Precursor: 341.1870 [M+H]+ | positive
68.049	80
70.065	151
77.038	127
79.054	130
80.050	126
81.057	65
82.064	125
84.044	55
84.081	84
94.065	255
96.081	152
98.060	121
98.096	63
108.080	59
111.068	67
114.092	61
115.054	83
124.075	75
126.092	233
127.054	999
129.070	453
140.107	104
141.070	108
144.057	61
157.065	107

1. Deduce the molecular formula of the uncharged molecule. C20H24N2O3
2. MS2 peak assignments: 129.070 C10H9+, 127.054 C10H7+, 126.092 C7H12NO+, 96.081 C6H10N+, 94.065 C6H8N+, 79.054 C6H7+, 77.038 C6H5+, 70.065 C4H8N+
3. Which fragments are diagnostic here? 77.038 = phenyl
4. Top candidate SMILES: O=C(COc1ccc2ccccc2c1)NCC1CN(C2CC2)CCO1
5. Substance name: N-[(4-cyclopropylmorpholin-2-yl)methyl]-2-(naphthalen-2-yloxy)acetamide
6. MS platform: Bruker timsTOF Pro 2
7. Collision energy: 60 eV
8. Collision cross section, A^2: 172.8
